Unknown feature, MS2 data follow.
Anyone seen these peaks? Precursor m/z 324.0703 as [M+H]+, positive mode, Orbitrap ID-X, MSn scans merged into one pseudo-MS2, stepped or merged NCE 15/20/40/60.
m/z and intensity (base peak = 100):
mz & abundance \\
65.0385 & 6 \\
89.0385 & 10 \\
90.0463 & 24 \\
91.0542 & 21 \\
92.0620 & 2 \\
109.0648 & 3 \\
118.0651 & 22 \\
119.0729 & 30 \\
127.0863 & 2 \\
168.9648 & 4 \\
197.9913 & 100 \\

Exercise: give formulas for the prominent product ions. 197.9913 C8H9BrN+; 168.9648 C7H6Br+; 119.0729 C8H9N+; 118.0651 C8H8N+; 91.0542 C7H7+; 90.0463 C7H6+; 89.0385 C7H5+
What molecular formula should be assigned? C14H18BrN3O
What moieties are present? aniline nitrogen, benzene ring, aryl bromide
Deduced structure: Cc1ccc(NCc2nc(CC(C)C)no2)cc1Br
